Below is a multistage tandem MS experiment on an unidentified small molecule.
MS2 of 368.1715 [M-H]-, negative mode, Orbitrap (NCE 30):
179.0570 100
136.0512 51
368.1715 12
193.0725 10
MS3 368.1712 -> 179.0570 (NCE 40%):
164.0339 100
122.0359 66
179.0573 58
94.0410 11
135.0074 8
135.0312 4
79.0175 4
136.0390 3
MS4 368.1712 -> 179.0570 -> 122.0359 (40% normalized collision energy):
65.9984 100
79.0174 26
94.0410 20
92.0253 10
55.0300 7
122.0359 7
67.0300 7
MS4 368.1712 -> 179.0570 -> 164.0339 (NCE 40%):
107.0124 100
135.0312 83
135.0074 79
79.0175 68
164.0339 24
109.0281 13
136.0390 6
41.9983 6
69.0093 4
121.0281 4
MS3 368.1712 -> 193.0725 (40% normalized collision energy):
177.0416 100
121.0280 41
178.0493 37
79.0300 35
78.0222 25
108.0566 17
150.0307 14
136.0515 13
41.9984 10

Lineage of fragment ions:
C19H22N5O3- -(C12H15NO)-> C7H7N4O2- -(C2H3NO)-> C5H4N3O-
C19H22N5O3- -(C12H15NO)-> C7H7N4O2- -(CH3)-> C6H4N4O2-
C19H22N5O3- -(C11H13NO)-> C8H9N4O2-
Which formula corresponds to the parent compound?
C19H23N5O3
Q: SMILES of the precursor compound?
CCC(C)c1ccc(NC(=O)Cn2cnc3c2c(=O)n(C)c(=O)n3C)cc1
